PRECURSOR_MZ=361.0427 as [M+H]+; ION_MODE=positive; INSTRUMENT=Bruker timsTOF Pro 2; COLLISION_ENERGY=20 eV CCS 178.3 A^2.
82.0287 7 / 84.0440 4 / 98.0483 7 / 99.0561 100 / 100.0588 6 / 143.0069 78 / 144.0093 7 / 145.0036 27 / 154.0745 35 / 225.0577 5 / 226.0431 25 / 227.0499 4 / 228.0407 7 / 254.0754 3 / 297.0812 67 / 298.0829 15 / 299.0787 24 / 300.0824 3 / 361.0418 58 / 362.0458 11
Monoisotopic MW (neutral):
360.0347
Elemental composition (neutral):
C14H14ClFN2O4S
Write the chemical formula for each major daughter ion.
99.0561 C4H7N2O+, 98.0483 C4H6N2O+, 82.0287 C4H4NO+
Name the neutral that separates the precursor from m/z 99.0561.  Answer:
C10H8ClFO3S
Proposed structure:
c1(C)cc(NC(=O)C(C)S(=O)(=O)Cc2c(F)cccc2Cl)on1
Identified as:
2-[(2-chloro-6-fluorophenyl)methanesulfonyl]-N-(3-methyl-1,2-oxazol-5-yl)propanamide
